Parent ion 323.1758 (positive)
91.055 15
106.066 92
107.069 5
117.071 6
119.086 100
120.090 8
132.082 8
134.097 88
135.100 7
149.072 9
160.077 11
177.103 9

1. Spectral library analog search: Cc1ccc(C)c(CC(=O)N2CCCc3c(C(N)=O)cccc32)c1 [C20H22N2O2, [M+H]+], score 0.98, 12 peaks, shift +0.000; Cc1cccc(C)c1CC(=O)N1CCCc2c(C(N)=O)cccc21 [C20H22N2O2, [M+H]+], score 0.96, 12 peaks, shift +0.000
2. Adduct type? [M+H]+
3. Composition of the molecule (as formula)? C20H22N2O2
4. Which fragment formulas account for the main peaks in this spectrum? 177.103 C10H13N2O+, 160.077 C10H10NO+, 149.072 C8H9N2O+, 134.097 C9H12N+, 132.082 C9H10N+, 119.086 C9H11+, 106.066 C7H8N+, 91.055 C7H7+
5. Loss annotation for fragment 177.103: C10H10O
6. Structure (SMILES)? CCc1ccc(CC(=O)N2CCCc3c(C(N)=O)cccc32)cc1
7. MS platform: Bruker timsTOF Pro 2
8. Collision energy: 40 eV
9. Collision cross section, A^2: 182.8
